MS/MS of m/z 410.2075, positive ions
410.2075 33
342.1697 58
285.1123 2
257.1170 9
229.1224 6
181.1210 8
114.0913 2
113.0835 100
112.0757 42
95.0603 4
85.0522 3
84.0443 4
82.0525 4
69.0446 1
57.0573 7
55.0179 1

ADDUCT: [M+H]+
NEUTRAL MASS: 409.2002
CANDIDATE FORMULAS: C23H27N3O4 (+0.2 ppm), C17H36N3O2PS2 (+3.8 ppm), C21H32NO5P (-3.9 ppm); 46 CHNOPSFCl formulas within 5 ppm
FORMULA: C23H27N3O4
FRAGMENTS: 342.1697 C20H24NO4+, 257.1170 C16H17O3+, 181.1210 C9H15N3O+, 113.0835 C6H11NO+, 112.0757 C6H10NO+
GROUPS: amide; benzene ring; imidazole
SMILES: Cc1c(OC(C)C(=O)NCCCn2ccnc2)ccc2c3c(c(=O)oc12)CCCC3
NAME: N-[3-(1H-imidazol-1-yl)propyl]-2-[(4-methyl-6-oxo-7,8,9,10-tetrahydro-6H-benzo[c]chromen-3-yl)oxy]propanamide
INSTRUMENT: Orbitrap ID-X
COLLISION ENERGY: merged NCE 20/30/60
